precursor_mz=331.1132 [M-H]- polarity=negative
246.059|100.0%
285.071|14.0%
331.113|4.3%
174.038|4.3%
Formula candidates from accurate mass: C12H15F3N6O2 (-1.2 ppm), C17H17F5O (+1.6 ppm), C14H18F6O2 (-1.9 ppm), C17H20N2O3S (+3.0 ppm); 34 CHNOPSFCl formulas within 5 ppm
Predicted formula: C17H20N2O3S
Structure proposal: CCCNC(=O)Nc1cc(-c2ccccc2)sc1C(=O)OCC
MS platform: Orbitrap ID-X
CE: 20% (normalized)
